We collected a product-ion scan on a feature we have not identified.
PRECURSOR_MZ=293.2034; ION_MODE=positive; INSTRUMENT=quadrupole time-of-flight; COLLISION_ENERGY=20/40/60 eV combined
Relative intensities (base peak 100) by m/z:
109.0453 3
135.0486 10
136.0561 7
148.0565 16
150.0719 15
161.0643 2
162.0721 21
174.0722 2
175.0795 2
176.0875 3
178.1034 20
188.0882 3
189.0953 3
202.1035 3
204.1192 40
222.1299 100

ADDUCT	[M+H]+
FORMULA	C17H25FN2O
SMILES	C=C(C)CNC(C)c1cc(F)ccc1N1CCC(O)CC1
NAME	1-(4-fluoro-2-{1-[(2-methylprop-2-en-1-yl)amino]ethyl}phenyl)piperidin-4-ol
